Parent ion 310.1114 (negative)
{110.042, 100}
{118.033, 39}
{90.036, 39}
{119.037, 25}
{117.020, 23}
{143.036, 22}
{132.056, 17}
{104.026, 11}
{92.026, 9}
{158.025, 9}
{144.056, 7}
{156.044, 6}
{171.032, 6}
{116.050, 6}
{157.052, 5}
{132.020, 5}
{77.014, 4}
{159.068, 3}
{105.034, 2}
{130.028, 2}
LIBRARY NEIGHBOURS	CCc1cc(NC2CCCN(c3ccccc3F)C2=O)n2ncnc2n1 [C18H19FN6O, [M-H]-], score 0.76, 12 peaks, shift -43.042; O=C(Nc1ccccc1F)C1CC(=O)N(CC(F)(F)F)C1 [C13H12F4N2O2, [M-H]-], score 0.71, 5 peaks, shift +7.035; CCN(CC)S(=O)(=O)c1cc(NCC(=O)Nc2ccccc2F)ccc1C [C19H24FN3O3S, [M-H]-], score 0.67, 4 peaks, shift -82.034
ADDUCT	[M-H]-
FORMULA	C16H14FN5O
FRAGMENTS	158.025 C7H2N4O-; 143.036 C7H3N4-; 132.056 C7H6N3-; 119.037 C5H3N4-; 117.020 C5HN4-; 110.042 C6H5FN-; 104.026 C5H2N3-; 92.026 C4H2N3-
SMILES	C1CCC(Nc2cnc(C#N)cn2)C(=O)N1c1ccccc1F
NAME	5-{[1-(2-fluorophenyl)-2-oxopiperidin-3-yl]amino}pyrazine-2-carbonitrile
INSTRUMENT	Bruker timsTOF Pro 2
COLLISION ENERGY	60 eV
CCS	174.3
